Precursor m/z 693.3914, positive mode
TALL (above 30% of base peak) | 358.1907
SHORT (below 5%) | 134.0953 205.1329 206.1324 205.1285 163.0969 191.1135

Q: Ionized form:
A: [2M+Na]+
Q: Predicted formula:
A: C18H26FN3O2
Q: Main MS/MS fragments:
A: 358.1907 C18H26FN3NaO2+
Q: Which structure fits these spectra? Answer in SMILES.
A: CC1CCCC(C)N1C(=O)CN(C)C(C(N)=O)c1cccc(F)c1
Q: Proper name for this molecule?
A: 2-{[2-(2,6-dimethylpiperidin-1-yl)-2-oxoethyl](methyl)amino}-2-(3-fluorophenyl)acetamide
Q: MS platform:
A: Bruker timsTOF Pro 2
Q: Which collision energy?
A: 60 eV
Q: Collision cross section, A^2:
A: 256.9
